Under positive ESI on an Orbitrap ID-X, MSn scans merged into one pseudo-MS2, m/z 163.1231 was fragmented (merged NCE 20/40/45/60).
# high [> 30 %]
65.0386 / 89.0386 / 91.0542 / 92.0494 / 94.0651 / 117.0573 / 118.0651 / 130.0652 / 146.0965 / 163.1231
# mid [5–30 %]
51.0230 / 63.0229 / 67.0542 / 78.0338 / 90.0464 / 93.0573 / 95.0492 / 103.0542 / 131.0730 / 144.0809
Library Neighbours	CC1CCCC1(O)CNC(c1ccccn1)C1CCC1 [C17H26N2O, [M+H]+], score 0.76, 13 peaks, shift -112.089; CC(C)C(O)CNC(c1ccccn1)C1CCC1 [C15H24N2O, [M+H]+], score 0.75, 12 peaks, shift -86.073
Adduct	[M+H]+
Candidate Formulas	C10H14N2 (+0.8 ppm)
Formula	C10H14N2
Fragments	146.0965 C10H12N+; 118.0651 C8H8N+; 117.0573 C8H7N+; 94.0651 C6H8N+; 92.0494 C6H6N+; 91.0542 C7H7+; 89.0386 C7H5+; 65.0386 C5H5+
Smiles	C1CCNC(c2cccnc2)C1
Name	3-(piperidin-2-yl)pyridine
Main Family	Solanaceae
